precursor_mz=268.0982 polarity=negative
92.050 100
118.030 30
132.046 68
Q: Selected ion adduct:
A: [M-H]-
Q: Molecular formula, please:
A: C16H15NO3
Q: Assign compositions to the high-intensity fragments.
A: 132.046 C8H6NO-; 118.030 C7H4NO-; 92.050 C6H6N-
Q: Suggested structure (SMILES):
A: c1(C(=O)O)ccc(NC(=O)Cc2ccc(C)cc2)cc1
Q: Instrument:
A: Bruker timsTOF Pro 2
Q: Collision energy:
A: 40 eV
Q: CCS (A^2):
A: 180.6
